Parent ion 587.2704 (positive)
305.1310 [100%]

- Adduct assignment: [2M+Na]+
- What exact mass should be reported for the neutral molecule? 282.1402
- Suggest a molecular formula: C14H22N2O2S
- Which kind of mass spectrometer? Bruker timsTOF Pro 2
- Collision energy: 60 eV
- Collision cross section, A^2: 239.8
